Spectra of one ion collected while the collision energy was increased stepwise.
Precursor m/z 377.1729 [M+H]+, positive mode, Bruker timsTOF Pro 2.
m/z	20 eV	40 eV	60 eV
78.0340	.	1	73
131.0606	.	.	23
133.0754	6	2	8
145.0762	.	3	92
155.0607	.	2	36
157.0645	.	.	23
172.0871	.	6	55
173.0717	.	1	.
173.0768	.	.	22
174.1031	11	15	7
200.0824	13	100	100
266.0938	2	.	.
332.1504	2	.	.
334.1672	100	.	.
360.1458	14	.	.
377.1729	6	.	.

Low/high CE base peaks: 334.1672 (C19H20N5O+) / 200.0824 (C11H10N3O+).
- Assigned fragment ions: 360.1458 C20H18N5O2+; 334.1672 C19H20N5O+; 200.0824 C11H10N3O+; 174.1031 C10H12N3+; 172.0871 C10H10N3+; 155.0607 C10H7N2+; 145.0762 C9H9N2+; 131.0606 C8H7N2+
- Molecular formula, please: C20H20N6O2
- Enter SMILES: CCc1c(C(=O)Nc2ccc3c(c2)N(C(N)=O)CC3)cnn1-c1ccccn1
